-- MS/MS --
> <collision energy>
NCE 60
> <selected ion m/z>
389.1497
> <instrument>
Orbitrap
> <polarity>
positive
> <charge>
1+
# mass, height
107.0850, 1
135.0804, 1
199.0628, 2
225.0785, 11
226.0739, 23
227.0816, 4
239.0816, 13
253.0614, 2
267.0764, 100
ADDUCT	[M+H]+
CANDIDATE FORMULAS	C23H20N2O4 (+0.3 ppm), C20H27ClF2OS (-3.9 ppm), C16H17FN8O3 (+4.3 ppm); 67 CHNOPSFCl formulas within 5 ppm
FORMULA	C23H20N2O4
PRECURSOR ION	C23H21N2O4+
FRAGMENTS	267.0764 C15H11N2O3+, 239.0816 C14H11N2O2+, 226.0739 C13H10N2O2+
SMILES	c1(NC(=O)COc2ccc(CC)cc2)ccc(-c2nc3ccccc3o2)c(O)c1
